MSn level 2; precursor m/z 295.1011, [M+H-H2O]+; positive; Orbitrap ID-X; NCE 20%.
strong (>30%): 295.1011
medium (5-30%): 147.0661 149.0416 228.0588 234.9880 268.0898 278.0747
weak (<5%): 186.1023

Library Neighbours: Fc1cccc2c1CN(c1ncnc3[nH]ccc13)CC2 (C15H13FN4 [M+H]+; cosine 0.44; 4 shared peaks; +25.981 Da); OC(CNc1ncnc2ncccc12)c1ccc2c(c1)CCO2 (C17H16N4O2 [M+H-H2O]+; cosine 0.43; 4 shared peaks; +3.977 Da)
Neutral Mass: 312.1045
Formula: C16H16N4OS
Fragments: 278.0747 C16H12N3S+; 149.0416 C9H9S+; 147.0661 C7H7N4+
Rdbe: 11
Groups: alcohol, pyridine, thiophene, pyrimidine
Smiles: OC(CNc1ncnc2ncccc12)(c1cccs1)C1CC1
